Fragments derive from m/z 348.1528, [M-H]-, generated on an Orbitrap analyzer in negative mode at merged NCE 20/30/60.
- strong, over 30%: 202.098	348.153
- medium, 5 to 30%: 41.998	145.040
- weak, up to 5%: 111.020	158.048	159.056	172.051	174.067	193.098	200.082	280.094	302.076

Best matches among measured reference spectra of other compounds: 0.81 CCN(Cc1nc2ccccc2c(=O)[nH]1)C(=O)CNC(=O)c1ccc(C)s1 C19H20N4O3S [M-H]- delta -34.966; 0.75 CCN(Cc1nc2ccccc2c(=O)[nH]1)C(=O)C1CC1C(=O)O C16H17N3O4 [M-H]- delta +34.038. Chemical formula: C18H21F2N3O2. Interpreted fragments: 202.098 C11H12N3O-; 174.067 C9H8N3O-; 145.040 C8H5N2O-; 41.998 CNO-. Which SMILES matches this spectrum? CCN(Cc1nc2ccccc2c(=O)[nH]1)C(=O)C1CCC(F)(F)CC1.
